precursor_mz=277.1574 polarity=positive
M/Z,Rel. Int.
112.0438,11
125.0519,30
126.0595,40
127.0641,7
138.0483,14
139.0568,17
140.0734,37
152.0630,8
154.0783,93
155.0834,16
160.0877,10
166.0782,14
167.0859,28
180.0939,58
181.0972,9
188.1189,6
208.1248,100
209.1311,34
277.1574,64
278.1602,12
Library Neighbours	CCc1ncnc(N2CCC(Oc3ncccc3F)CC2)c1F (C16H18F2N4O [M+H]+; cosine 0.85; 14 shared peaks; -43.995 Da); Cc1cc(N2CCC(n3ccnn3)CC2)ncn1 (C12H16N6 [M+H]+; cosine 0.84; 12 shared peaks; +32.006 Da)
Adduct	[M+H]+
Formula	C13H17FN6
Fragments	208.1248 C11H15FN3+, 180.0939 C9H11FN3+, 154.0783 C7H9FN3+, 126.0595 C6H7FN2+, 125.0519 C6H6FN2+
Rdbe	8
Groups	piperidine; pyrimidine; aryl fluoride
Smiles	CCc1ncnc(N2CCC(n3ccnn3)CC2)c1F
Instrument	Bruker timsTOF Pro 2
Collision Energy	stepped 20/40/60 eV
Ccs	155.6
